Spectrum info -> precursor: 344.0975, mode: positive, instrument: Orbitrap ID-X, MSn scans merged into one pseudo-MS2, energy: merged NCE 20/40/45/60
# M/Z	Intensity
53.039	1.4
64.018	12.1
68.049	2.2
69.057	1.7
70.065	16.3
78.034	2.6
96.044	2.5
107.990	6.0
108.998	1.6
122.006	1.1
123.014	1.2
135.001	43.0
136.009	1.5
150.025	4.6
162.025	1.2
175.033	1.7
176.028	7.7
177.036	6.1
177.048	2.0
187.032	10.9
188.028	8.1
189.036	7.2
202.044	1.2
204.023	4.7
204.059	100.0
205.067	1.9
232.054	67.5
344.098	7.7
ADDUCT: [M+H]+
CANDIDATE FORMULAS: C9H22N5O3PS2 (+0.2 ppm), C16H14FN5OS (-0.2 ppm), C10H22ClN5O2S2 (-0.4 ppm), C10H13F4N5O4 (-0.4 ppm), C13H15F2N5O2S (-3.6 ppm); 41 CHNOPSFCl formulas within 5 ppm
FORMULA: C16H14FN5OS
FRAGMENTS: 232.054 C11H10N3OS+, 204.059 C10H10N3S+, 135.001 C6H3N2S+, 70.065 C4H8N+, 64.018 C4H2N+
GROUPS: amide, pyridine, pyrrolidine, thiophene, pyrimidine, aryl fluoride
SMILES: O=C(Nc1ccncc1F)C1CCCN1c1ncnc2sccc12
